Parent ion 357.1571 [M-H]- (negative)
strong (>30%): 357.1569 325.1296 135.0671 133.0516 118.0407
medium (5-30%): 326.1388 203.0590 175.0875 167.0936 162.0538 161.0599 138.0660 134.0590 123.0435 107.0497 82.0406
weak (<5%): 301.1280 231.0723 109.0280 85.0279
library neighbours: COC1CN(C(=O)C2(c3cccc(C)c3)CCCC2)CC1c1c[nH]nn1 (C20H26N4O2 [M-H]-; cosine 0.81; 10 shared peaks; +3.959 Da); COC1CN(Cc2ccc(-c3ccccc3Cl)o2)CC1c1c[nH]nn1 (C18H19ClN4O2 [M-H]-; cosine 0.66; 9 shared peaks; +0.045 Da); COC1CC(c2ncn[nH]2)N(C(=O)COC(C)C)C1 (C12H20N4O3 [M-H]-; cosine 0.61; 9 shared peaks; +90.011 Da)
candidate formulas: C18H22N4O4 (+0.8 ppm), C20H29Cl2F (+3.7 ppm), C9H21F3N10S (+5.7 ppm), C20H26ClF3 (-8.8 ppm), C16H32Cl2O4 (-9.5 ppm); 67 CHNOPSFCl formulas within 10 ppm
formula: C18H22N4O4
fragments: 325.1296 C17H17N4O3-, 138.0660 C6H8N3O-, 135.0671 C6H7N4-, 133.0516 C6H5N4-, 118.0407 C6H4N3-
neutral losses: CH4O (methanol) to 325.1296
smiles: COC1CN(C(=O)C(C)(C)c2ccc3c(c2)OCO3)CC1c1c[nH]nn1
instrument: Bruker timsTOF Pro 2
collision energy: 40 eV
ccs: 191.3
